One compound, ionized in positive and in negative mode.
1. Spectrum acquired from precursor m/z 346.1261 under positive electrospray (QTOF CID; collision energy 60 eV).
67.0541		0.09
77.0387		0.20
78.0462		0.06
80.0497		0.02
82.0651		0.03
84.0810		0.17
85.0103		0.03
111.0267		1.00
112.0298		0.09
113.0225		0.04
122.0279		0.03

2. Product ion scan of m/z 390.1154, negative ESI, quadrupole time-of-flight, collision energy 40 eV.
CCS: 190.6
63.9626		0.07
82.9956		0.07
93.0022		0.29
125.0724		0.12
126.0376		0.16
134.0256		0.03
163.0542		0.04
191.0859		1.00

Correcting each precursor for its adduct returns 345.1188 from 346.1261 as [M+H]+, 345.1172 from 390.1154 as [M+HCOO]-.
Which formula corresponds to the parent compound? C14H23N3O3S2. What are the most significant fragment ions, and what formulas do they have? from the [M+H]+ precursor, 122.0279 C3H8NO2S+; 111.0267 C6H7S+; 85.0103 C4H5S+; 84.0810 C5H10N+; 67.0541 C5H7+. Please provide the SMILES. CCS(=O)(=O)N1CCC(NC(=O)NC(C)c2cccs2)CC1.
